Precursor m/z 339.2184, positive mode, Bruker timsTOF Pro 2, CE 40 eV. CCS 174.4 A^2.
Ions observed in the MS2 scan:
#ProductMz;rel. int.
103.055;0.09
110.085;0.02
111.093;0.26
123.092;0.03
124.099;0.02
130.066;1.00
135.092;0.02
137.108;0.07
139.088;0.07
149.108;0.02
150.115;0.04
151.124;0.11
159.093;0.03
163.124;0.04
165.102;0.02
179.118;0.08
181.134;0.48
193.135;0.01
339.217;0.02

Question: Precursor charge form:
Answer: [M+H]+
Question: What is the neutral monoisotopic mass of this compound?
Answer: 338.2107
Question: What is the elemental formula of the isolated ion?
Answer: C20H27N4O+
Question: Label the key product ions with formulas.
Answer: 181.134 C10H17N2O+, 179.118 C10H15N2O+, 151.124 C9H15N2+, 139.088 C7H11N2O+, 137.108 C8H13N2+, 130.066 C9H8N+, 111.093 C6H11N2+, 103.055 C8H7+
Question: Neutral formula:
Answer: C20H26N4O
Question: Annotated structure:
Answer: Cc1c(C2OCCC2CNC(C)c2ccc(C#N)cc2)c(C)nn1C
